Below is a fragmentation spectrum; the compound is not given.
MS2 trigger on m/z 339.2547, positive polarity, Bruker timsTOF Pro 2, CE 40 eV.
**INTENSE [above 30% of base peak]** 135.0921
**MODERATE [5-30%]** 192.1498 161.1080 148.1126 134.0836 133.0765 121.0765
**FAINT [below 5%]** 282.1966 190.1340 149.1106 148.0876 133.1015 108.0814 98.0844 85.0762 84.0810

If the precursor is [M+H]+, then M = 339.2547 - 1.0073 = 338.2474 Da.
Accurate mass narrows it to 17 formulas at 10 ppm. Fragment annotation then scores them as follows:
C21H30N4 +1.1 ppm, 93%
C18H31FN4O -2.3 ppm, 93%
C18H34N4S -8.9 ppm, 93%
Tied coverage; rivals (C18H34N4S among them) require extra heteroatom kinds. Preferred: C21H30N4, +1.1 ppm, RDBE 9.
Interpreting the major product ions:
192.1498 C11H18N3+, loss of C10H13N
161.1080 C10H13N2+, loss of C11H18N2
148.1126 C10H14N+, loss of C11H17N3
135.0921 C8H11N2+, loss of C13H20N2
134.0836 C8H10N2+, loss of C13H21N2
133.1015 C10H13+, loss of C11H18N4
133.0765 C8H9N2+, loss of C13H22N2
121.0765 C7H9N2+, loss of C14H22N2
84.0810 C5H10N+, loss of C16H21N3
Explained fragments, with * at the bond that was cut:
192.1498 *Cc1ccc(N2CCN(C)CC2)nc1
148.1126 *NC(C)c1ccc(C)cc1C
135.0921 *c1ccc(CNC(*)C)cn1
134.0836 *c1ccc(CNC(*)C)cn1
Compound: [1-(2,4-dimethylphenyl)ethyl]({[6-(4-methylpiperazin-1-yl)pyridin-3-yl]methyl})amine. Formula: C21H30N4. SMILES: Cc1ccc(C(C)NCc2ccc(N3CCN(C)CC3)nc2)c(C)c1.
